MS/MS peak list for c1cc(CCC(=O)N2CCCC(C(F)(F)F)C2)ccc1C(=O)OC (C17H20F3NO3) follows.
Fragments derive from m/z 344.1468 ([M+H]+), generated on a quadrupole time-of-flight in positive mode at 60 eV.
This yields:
over 30%: 91.055 [C7H7+] 103.054 [C8H7+] 121.065 [C8H9O+] 131.050 [C9H7O+] 152.068 [C6H9F3N+] | 5 to 30%: 77.039 [C6H5+] 97.045 [C6H6F+] 105.070 [C8H9+] 117.051 [C6H7F2+] 126.092 [C7H12NO+] 149.060 154.084 [C6H11F3N+]
CCS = 178.1
